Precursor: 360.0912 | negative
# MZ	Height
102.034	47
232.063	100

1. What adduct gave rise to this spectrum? [M+Cl]-
2. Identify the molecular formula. C21H15N3O
3. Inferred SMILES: N#Cc1ccc(C=Nc2ccccc2C(=O)Nc2ccccc2)cc1
4. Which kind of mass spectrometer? Orbitrap ID-X
5. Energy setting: NCE 60%
